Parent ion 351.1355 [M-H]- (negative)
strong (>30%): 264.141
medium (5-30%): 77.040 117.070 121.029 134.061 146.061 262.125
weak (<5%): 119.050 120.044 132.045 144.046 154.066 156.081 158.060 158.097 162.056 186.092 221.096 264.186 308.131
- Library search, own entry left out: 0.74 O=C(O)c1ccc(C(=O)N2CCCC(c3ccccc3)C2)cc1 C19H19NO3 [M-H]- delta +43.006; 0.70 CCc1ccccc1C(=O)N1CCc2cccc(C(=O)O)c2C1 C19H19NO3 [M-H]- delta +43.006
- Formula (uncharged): C20H20N2O4
- State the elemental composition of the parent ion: C20H19N2O4-
- What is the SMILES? NC(=O)C1(c2ccccc2)CCN(C(=O)c2ccc(C(=O)O)cc2)CC1
- MS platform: Bruker timsTOF Pro 2
- Collision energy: 40 eV
- Collision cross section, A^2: 200.3
